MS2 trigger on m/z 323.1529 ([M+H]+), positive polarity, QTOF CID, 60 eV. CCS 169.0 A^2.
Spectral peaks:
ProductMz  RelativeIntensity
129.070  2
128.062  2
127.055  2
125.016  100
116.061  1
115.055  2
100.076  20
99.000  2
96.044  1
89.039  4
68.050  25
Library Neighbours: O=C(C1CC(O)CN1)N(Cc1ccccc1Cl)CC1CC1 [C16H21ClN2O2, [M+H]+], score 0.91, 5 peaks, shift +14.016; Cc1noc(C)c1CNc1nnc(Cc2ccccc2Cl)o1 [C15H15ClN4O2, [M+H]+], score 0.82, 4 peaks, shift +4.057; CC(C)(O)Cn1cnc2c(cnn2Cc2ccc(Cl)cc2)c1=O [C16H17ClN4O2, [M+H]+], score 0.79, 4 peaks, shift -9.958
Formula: C17H23ClN2O2
Fragments: 125.016 C7H6Cl+, 100.076 C5H10NO+, 68.050 C4H6N+
Smiles: COC1CNC(C(=O)NCC2(c3ccccc3Cl)CCC2)C1
